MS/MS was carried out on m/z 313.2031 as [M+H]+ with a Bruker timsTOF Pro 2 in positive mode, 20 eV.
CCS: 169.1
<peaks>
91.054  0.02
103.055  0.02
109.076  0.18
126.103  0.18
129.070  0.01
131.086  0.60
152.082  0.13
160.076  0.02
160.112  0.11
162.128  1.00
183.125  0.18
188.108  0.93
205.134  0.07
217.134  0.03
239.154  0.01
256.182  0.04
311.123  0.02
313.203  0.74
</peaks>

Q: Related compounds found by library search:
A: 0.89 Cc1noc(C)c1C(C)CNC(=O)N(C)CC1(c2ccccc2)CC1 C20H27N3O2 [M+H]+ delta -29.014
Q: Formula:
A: C18H24N4O
Q: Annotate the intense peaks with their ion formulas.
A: 188.108 C12H14NO+, 162.128 C11H16N+, 131.086 C10H11+, 126.103 C6H12N3+, 109.076 C6H9N2+
Q: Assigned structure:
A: CN(CC1(c2ccccc2)CC1)C(=O)NCCc1ccnn1C
